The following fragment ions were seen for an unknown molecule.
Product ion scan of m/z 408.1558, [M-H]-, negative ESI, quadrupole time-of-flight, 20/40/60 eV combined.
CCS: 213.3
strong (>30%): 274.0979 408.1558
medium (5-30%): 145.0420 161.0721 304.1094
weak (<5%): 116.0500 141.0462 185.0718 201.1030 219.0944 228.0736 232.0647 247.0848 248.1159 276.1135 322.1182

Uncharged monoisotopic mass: 409.1638
Formula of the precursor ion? C22H22N3O5-
Propose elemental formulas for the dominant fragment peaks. 304.1094 C18H14N3O2-; 276.1135 C17H14N3O-; 274.0979 C17H12N3O-; 185.0718 C11H9N2O-
How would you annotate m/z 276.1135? C17H14N3O-
Neutral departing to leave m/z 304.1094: C4H8O3
What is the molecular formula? C22H23N3O5
Index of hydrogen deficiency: 13
Substructures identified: carboxylic acid; amide; methoxy; benzene ring; pyrazole
SMILES: COc1ccc(-c2nn(-c3ccccc3)cc2C(=O)N(C)CCC(=O)O)c(OC)c1
